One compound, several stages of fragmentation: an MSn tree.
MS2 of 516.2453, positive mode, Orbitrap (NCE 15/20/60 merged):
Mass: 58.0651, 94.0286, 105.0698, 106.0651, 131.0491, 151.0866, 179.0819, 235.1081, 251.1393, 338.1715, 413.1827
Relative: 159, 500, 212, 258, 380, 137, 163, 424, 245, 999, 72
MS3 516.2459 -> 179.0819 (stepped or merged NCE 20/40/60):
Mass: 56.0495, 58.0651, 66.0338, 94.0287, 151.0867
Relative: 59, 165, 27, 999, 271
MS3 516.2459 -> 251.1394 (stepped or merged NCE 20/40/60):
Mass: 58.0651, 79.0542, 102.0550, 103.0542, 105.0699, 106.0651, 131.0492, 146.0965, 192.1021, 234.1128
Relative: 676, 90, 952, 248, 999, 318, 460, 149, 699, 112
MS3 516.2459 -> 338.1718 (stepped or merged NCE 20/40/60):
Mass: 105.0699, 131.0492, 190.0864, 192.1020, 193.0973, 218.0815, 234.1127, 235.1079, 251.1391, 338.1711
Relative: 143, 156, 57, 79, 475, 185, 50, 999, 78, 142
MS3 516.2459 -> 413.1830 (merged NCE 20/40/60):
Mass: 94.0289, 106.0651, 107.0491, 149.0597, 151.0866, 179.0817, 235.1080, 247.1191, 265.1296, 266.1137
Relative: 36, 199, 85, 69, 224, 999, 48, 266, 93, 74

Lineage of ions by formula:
C25H34N5O7+ -(C16H23N3O5)-> C9H11N2O2+
C25H34N5O7+ -(C12H15N3O4)-> C13H19N2O3+
C25H34N5O7+ -(C9H10N2O2)-> C16H24N3O5+
C25H34N5O7+ -(C4H9NO2)-> C21H25N4O5+
adduct	[M+H]+
formula	C25H33N5O7
class	Peptidomimetics / Hybrid peptides
smiles	C(C)C(NC(=O)c1ccc[nH]1)C(=O)NC(CO)C(=O)NC(CC(=O)NC(CC)C(=O)O)c1ccccc1
name	Asterinin D
